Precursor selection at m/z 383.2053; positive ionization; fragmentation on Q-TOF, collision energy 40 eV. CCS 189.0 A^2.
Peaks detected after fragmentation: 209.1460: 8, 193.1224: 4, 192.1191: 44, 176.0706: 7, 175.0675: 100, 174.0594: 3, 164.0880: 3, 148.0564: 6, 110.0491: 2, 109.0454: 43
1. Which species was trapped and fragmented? [M+H]+
2. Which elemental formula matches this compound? C22H24F2N4
3. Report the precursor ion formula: C22H25F2N4+
4. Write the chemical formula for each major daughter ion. 209.1460 C12H18FN2+; 192.1191 C12H15FN+; 175.0675 C10H8FN2+; 148.0564 C9H7FN+; 109.0454 C7H6F+
5. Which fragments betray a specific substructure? 109.0454 = fluorobenzyl
6. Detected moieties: secondary amine; tertiary amine; benzene ring; piperidine; imidazole; aryl fluoride
7. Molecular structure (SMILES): N(C1CCN(Cc2ccc(F)cc2)CC1)C(c1ccc(F)cc1)c1ncc[nH]1
